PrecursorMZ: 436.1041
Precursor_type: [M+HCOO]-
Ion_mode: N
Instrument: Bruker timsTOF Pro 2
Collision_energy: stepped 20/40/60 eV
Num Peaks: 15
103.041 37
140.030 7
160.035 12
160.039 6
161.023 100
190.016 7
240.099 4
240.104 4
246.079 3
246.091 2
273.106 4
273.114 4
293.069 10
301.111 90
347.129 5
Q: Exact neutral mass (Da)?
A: 391.1065
Q: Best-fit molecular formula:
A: C17H20F3NO4S
Q: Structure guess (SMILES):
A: CC(C)(Oc1ccc(C(F)(F)F)cc1)C(=O)N1CC(C2CS(=O)(=O)C2)C1
Q: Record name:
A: 3-(1-{2-methyl-2-[4-(trifluoromethyl)phenoxy]propanoyl}azetidin-3-yl)-1lambda6-thietane-1,1-dione
